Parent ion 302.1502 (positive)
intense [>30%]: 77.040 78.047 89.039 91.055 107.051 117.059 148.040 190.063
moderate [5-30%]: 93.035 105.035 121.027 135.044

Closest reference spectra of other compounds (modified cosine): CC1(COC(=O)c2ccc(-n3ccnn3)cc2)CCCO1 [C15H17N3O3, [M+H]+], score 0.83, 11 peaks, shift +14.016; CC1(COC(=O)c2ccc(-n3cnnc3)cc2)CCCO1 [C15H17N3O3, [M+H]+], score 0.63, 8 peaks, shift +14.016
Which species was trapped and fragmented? [M+H]+
Possible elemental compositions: C16H19N3O3 (+0.9 ppm), C13H20FN3O4 (-2.9 ppm), C12H25ClFNO4 (-8.9 ppm); 31 CHNOPSFCl formulas within 10 ppm
Deduce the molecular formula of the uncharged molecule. C16H19N3O3
The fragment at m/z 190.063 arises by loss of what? C7H12O
Does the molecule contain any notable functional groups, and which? ester, methoxy, benzene ring
Which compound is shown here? 4-methoxycyclohexyl 4-(1H-1,2,3-triazol-1-yl)benzoate
Annotation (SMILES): C1CC(OC(=O)c2ccc(-n3ccnn3)cc2)CCC1OC
Instrument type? Bruker timsTOF Pro 2
CE: 60 eV
Collision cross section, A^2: 185.7
